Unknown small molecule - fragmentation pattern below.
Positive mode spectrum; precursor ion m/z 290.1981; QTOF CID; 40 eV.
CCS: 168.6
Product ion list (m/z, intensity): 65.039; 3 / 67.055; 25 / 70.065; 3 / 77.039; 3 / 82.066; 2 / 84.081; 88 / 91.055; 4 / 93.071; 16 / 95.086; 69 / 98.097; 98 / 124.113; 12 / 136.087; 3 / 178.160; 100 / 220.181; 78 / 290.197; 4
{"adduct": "[M+H]+", "neutral_mass": "289.1903", "fragments": "178.160 C12H20N+; 98.097 C6H12N+; 95.086 C7H11+; 84.081 C5H10N+; 67.055 C5H7+", "diagnostic_ions": "84.081 = tetrahydropyridinium (piperidine type)", "formula": "C15H23N5O", "rdbe": "7", "smiles": "NC(=O)c1ncn(C2CCCN(CC3CC=CCC3)C2)n1"}
